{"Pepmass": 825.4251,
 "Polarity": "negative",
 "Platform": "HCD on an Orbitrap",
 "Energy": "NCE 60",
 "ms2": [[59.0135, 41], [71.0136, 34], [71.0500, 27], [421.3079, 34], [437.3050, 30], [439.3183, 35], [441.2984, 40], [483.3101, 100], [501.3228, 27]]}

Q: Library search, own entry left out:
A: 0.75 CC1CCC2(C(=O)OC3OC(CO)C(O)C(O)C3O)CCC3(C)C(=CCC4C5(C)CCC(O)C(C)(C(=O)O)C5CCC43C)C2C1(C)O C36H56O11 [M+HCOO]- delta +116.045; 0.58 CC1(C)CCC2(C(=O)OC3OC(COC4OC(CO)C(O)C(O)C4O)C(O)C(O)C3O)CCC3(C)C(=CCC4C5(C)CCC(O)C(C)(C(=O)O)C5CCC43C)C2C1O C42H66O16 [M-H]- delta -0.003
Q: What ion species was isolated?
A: [M-H]-
Q: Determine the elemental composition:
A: C42H66O16
Q: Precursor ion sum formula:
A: C42H65O16-
Q: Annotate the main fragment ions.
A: 483.3101 C30H43O5-, 441.2984 C28H41O4-, 439.3183 C29H43O3-, 437.3050 C29H41O3-, 421.3079 C29H41O2-, 71.0500 C4H7O-, 71.0136 C3H3O2-, 59.0135 C2H3O2-
Q: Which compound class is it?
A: Terpene glycosides
Q: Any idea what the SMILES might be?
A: CC1CCC2(C(=O)OC3OC(COC4OC(CO)C(O)C(O)C4O)C(O)C(O)C3O)CCC3(C)C(=CCC4C5(C)CCC(O)C(C)(C(=O)O)C5CCC43C)C2C1(C)O
